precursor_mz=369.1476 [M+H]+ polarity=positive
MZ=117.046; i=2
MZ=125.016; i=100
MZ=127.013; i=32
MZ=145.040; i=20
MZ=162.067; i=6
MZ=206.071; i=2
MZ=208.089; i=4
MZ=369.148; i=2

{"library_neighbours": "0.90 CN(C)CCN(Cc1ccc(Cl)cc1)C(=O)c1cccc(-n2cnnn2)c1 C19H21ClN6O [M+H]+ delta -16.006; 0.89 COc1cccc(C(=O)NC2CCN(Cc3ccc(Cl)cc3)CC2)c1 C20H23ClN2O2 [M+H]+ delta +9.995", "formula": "C20H21ClN4O", "fragments": "208.089 C12H15ClN+; 162.067 C8H8N3O+; 145.040 C8H5N2O+; 125.016 C7H6Cl+", "smiles": "O=C(NC1CCN(Cc2ccc(Cl)cc2)CC1)c1ccc2nccn2c1", "instrument": "Bruker timsTOF Pro 2", "collision_energy": "40 eV", "ccs": "193.3"}
